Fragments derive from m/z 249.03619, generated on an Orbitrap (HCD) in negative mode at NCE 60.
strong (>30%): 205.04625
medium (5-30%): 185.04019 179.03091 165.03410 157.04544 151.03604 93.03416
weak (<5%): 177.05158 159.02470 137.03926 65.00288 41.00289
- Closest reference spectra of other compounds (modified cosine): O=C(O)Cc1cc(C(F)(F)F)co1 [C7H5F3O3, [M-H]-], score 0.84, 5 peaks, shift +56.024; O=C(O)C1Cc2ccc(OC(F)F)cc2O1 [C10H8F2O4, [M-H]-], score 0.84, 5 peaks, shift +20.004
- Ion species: [M-H]-
- Monoisotopic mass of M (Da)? 250.0442
- Possible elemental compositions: C8H9ClF2N4O (+0.7 ppm), C7H9F2N4O2P (+1.4 ppm), C13H8F2O3 (-2.7 ppm); 15 CHNOPSFCl formulas within 5 ppm
- Deduce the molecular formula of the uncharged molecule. C13H8F2O3
- Major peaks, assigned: 205.04625 C12H7F2O-; 185.04019 C12H6FO-; 157.04544 C11H6F-
- Best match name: diflunisal
- Predicted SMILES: Oc1ccc(-c2ccc(F)cc2F)cc1C(=O)O
